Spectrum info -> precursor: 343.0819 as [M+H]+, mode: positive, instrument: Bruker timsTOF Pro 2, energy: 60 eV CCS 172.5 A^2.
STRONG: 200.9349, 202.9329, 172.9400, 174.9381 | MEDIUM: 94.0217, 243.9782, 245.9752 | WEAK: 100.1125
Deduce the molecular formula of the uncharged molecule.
C15H20BrFN2O
Annotate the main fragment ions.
243.9782 C9H8BrFNO+; 200.9349 C7H3BrFO+; 172.9400 C6H3BrF+; 94.0217 C6H3F+
Anyone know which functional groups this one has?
amide, tertiary amine, benzene ring, piperidine, aryl fluoride, aryl bromide
SMILES:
CC1CCCN(CCNC(=O)c2cc(Br)ccc2F)C1
